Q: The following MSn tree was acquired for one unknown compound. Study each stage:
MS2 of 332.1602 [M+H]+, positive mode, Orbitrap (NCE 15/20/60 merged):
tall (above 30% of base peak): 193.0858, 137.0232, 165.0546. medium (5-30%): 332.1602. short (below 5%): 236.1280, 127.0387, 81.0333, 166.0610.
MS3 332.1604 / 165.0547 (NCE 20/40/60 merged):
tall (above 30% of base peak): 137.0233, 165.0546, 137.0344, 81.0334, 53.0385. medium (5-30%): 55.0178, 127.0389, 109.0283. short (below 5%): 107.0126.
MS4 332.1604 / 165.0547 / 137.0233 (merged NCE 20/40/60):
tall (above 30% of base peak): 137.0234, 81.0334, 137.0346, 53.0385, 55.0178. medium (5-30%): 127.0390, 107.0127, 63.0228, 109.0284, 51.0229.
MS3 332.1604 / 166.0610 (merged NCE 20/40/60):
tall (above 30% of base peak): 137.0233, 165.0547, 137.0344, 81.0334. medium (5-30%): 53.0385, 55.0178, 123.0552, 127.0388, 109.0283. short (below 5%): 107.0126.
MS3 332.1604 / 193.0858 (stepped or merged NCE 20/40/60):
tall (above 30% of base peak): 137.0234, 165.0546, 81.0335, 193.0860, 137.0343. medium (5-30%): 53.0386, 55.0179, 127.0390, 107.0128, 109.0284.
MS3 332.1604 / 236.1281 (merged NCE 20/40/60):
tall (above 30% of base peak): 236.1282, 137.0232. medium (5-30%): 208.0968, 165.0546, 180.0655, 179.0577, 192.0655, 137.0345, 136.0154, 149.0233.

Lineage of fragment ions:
C17H22N3O4+, minus C8H13N3O gives C9H9O3+, minus C2H4 gives C7H5O3+
C17H22N3O4+, minus C10H14O2 gives C7H8N3O2+
C17H22N3O4+, minus C6H9N3O gives C11H13O3+
C17H22N3O4+, minus C4H4N2O gives C13H18NO3+
- Assigned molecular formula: C17H21N3O4
- Proposed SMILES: CCOc1ccc(C(=O)NCCn2ncccc2=O)cc1OCC
